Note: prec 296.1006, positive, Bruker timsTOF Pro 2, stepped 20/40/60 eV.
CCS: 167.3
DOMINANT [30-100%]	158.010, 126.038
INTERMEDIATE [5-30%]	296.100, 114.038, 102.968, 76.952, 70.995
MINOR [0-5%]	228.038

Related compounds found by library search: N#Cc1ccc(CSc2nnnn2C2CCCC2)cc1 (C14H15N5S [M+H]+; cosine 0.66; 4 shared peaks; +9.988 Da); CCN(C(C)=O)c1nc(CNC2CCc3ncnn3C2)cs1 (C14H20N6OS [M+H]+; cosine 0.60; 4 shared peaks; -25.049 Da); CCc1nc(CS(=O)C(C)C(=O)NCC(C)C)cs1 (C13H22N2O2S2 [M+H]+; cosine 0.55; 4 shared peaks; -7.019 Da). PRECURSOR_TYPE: [M+H]+. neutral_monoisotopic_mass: 295.0925. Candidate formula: C12H17N5S2. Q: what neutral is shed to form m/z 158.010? C6H10N4. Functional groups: thioether; thiazole. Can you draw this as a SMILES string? CCc1nc(CSc2nnnn2C2CCCC2)cs1.
